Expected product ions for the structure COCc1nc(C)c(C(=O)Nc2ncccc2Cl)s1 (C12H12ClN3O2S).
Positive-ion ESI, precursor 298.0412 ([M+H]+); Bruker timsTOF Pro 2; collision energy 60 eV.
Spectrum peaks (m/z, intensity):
mz: [70.9950, 72.0027, 76.0183, 98.0605, 111.9952, 118.0526, 153.0218, 155.0012, 181.0172]
intensity: [3, 3, 4, 100, 24, 3, 6, 5, 10]
ion: [null, null, "C5H2N+", null, "C5H3ClN+", null, null, "C6H4ClN2O+", null]
Collision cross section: 163.6
